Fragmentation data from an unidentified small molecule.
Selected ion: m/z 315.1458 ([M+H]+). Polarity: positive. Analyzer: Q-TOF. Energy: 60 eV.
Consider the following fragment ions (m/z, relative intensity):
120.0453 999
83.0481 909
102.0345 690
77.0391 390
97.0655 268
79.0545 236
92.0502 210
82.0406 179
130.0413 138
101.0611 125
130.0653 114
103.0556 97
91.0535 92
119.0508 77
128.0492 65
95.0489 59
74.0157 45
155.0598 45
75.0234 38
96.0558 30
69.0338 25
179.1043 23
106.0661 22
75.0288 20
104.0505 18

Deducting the [M+H]+ adduct from the precursor gives 315.1458 - 1.0073 = 314.1385 Da.
Of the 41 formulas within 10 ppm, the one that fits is C16H18N4O3 (+2.0 ppm, RDBE 10).
Annotated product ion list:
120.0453 C7H6NO+, loss of C9H13N3O2
102.0345 C7H4N+, loss of C9H15N3O3
97.0655 C6H9O+, loss of C10H10N4O2
92.0502 C6H6N+, loss of C10H13N3O3
83.0481 C5H7O+, loss of C11H12N4O2
79.0545 C6H7+, loss of C10H12N4O3
77.0391 C6H5+, loss of C10H14N4O3; phenyl
Explained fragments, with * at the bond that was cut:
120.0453 *Oc1ccccc1C#N
102.0345 *c1ccccc1C#N
97.0655 *CC1(*)CCCOC1
83.0481 *C1(*)CCCOC1
Identified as 2-({1-[(3-hydroxyoxan-3-yl)methyl]-1H-1,2,3-triazol-4-yl}methoxy)benzonitrile (C16H18N4O3); SMILES: N#Cc1ccccc1OCc1cn(CC2(O)CCCOC2)nn1
